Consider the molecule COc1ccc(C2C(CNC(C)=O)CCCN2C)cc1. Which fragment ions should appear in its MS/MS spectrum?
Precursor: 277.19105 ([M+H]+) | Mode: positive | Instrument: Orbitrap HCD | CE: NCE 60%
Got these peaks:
(44.04935 0.61) [C2H6N+] | (58.06498 0.06) [C3H8N+] | (91.05396 0.20) [C7H7+] | (119.04861 0.06) [C8H7O+] | (121.06455 1.00) [C8H9O+] | (131.04880 0.06) [C9H7O+] | (144.05675 0.08) [C10H8O+] | (145.06451 0.06) [C10H9O+] | (146.07233 0.27) [C10H10O+] | (159.08011 0.11) [C11H11O+] | (161.09593 0.23) [C11H13O+] | (204.13812 0.06) [C13H18NO+]
